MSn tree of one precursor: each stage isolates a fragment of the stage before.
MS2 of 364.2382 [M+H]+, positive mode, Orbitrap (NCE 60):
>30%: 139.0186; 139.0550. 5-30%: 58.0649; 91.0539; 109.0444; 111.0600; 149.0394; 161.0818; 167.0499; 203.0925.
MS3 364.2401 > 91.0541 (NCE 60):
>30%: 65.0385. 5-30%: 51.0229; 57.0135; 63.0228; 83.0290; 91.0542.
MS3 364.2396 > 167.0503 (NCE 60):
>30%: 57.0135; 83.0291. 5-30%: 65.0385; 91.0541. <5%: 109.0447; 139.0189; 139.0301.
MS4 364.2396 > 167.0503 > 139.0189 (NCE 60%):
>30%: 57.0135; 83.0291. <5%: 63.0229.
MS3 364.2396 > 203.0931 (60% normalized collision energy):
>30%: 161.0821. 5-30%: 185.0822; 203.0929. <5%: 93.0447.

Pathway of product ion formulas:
C20H31FN3O2+ -(C13H24FN3O2)-> C7H7+
C20H31FN3O2+ -(C11H23N3)-> C9H8FO2+ -(C2H4)-> C7H4FO2+
C20H31FN3O2+ -(C8H18FN2)-> C12H13NO2+
{"formula": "C20H30FN3O2", "smiles": "C(=O)(c1cccc(F)c1OCC)N1CCC(CN2CCN(C)CC2)CC1"}
